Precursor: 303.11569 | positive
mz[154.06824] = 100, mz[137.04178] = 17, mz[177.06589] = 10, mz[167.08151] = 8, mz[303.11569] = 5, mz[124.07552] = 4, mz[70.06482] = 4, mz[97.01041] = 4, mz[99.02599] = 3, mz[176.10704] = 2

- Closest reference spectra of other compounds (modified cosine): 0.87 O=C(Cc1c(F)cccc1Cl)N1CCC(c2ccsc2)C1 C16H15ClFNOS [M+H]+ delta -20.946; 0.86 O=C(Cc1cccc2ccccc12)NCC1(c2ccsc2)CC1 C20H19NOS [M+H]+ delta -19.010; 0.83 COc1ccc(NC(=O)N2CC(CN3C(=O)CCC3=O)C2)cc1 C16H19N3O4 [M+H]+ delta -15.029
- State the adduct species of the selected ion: [M+H]+
- Formula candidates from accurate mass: C11H19ClN6S (+1.2 ppm), C16H18N2O2S (-1.6 ppm), C10H21Cl2FN4O (+2.5 ppm); 25 CHNOPSFCl formulas within 5 ppm
- Write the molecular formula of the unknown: C16H18N2O2S
- Annotate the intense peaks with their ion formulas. 177.06589 C9H9N2O2+; 167.08151 C8H11N2O2+; 154.06824 C8H12NS+; 137.04178 C8H9S+; 124.07552 C7H10NO+; 97.01041 C5H5S+; 70.06482 C4H8N+
- Count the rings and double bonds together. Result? 9
- Identify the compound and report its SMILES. COc1cccc(NC(=O)NCC2(c3cccs3)CC2)c1
- MS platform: Orbitrap ID-X
- Which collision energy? 20% (normalized)
